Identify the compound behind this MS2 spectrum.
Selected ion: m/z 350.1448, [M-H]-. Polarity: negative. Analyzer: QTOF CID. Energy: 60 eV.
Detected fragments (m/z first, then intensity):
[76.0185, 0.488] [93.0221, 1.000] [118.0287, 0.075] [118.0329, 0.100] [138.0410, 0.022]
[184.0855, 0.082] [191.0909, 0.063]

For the [M-H]- case the neutral comes to 350.1448 + 1.0073 = 351.1521 Da.
Formula: C16H19F2N5O2, +4.0 ppm, RDBE 9 (one of 51 candidates at 10 ppm).
Diagnostic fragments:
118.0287 C7H4NO-, loss of C9H14F2N4O
76.0185 C5H2N-, loss of C11H16F2N4O2
Fragment-to-structure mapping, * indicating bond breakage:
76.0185 *c1ccc(*)nc1
Final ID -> Cc1cc(CNC(=O)c2ccc(OCC(F)F)nc2)nc(N(C)C)n1 | C16H19F2N5O2
